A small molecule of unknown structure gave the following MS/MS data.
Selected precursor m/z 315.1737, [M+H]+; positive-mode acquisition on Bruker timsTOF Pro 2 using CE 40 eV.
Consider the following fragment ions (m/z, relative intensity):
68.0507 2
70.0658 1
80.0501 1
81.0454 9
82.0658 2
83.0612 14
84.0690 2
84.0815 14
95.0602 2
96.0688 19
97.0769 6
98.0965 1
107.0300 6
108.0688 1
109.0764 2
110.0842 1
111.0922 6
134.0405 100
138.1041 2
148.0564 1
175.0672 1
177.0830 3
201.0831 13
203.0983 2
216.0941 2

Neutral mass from [M+H]+: 315.1737 - 1.0073 = 314.1664 Da.
Mass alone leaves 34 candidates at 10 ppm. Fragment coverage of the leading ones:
C15H26N2O3S 0.0 ppm, 82%
C13H20F2N6O -0.8 ppm, 81%
C16H19FN6 +2.9 ppm, 88%
C9H27N6O2PS +3.3 ppm, 81%
Alternative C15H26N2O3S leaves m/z 107.0300 unexplained; C16H19FN6 annotates it as C7H4F+.
Consensus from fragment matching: C16H19FN6 (+2.9 ppm error, RDBE 10).
Annotated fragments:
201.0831 C12H10FN2+, loss of C4H10N4
134.0405 C8H5FN+, loss of C8H15N5
84.0815 C5H10N+, loss of C11H10FN5
83.0612 C4H7N2+, loss of C12H13FN4
81.0454 C4H5N2+, loss of C12H15FN4
Substructures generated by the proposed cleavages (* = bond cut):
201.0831 *C1CN(Cc2cccc(C#N)c2F)CC1*
134.0405 *Cc1cccc(C#N)c1F
Taken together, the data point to c1cnnn1C1CN(Cc2cccc(C#N)c2F)CC1N(C)C (C16H19FN6).
